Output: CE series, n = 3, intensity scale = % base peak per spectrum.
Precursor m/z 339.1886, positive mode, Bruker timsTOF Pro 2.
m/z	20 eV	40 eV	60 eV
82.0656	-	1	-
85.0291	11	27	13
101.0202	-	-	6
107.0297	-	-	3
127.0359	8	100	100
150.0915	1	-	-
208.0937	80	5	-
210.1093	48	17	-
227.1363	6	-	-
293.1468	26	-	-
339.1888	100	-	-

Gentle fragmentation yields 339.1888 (C18H25F2N2O2+) as the main ion, while stronger fragmentation makes 127.0359 (C7H5F2+) the main ion.
1. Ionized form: [M+H]+
2. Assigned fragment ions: 293.1468 C16H19F2N2O+, 210.1093 C12H14F2N+, 208.0937 C12H12F2N+, 127.0359 C7H5F2+, 85.0291 C4H5O2+
3. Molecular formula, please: C18H24F2N2O2
4. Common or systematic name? N-{1-[(3,4-difluorophenyl)methyl]piperidin-4-yl}-2-ethoxycyclopropane-1-carboxamide
5. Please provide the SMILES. CCOC1CC1C(=O)NC1CCN(Cc2ccc(F)c(F)c2)CC1
